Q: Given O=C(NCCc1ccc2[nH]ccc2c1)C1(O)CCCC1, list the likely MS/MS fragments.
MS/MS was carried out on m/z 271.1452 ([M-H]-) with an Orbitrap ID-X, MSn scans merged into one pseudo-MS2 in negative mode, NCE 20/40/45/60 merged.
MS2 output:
Product m/z	rel. int.	label
81.0343	53	C5H5O-
83.0499	169	C5H7O-
128.0715	85	C6H10NO2-
129.0584	487	C9H7N-
130.0662	424	C9H8N-
159.0926	792	C10H11N2-
187.0875	213	C11H11N2O-
271.1452	1000	C16H19N2O2-
